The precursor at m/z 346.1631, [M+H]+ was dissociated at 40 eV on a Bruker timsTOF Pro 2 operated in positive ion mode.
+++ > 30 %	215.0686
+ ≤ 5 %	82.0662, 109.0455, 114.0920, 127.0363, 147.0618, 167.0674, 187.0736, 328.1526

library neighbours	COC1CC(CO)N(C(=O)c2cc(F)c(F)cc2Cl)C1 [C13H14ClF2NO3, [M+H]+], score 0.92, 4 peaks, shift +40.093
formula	C17H22F3NO3
precursor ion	C17H23F3NO3+
rdbe	6
smiles	COC1CC(CO)N(C(=O)c2ccc(C(C)(C)C(F)(F)F)cc2)C1
